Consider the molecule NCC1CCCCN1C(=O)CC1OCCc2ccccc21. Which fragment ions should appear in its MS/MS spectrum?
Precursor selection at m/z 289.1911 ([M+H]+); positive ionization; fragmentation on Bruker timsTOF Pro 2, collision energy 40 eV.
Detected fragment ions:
WEAK (<5%): 91.0545 [C7H7+] 115.0548 [C9H7+] 129.0705 [C10H9+] 141.1029 [C7H13N2O+] 272.1662 [C17H22NO2+] | MEDIUM (5-30%): 98.0967 [C6H12N+] 105.0702 [C8H9+] | STRONG (>30%): 133.0656 [C9H9O+]
